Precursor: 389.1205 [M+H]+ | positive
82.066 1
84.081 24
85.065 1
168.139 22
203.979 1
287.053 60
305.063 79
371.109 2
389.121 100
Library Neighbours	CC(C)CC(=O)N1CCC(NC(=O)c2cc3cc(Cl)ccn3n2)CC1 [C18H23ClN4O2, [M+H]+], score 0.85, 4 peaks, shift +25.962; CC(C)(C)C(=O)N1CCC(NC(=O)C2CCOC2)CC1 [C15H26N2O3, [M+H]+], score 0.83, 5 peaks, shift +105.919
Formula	C16H24N2O5S2
Fragments	305.063 C11H17N2O4S2+, 287.053 C11H15N2O3S2+, 168.139 C10H18NO+, 84.081 C5H10N+
Diagnostic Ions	84.081 = tetrahydropyridinium (piperidine type)
Groups	carboxylic acid; amide; sulfonamide; piperidine; thiophene
Smiles	Cc1csc(C(=O)O)c1S(=O)(=O)NC1CCN(C(=O)C(C)(C)C)CC1
Instrument	Bruker timsTOF Pro 2
Collision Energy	20/40/60 eV combined
Ccs	187.6
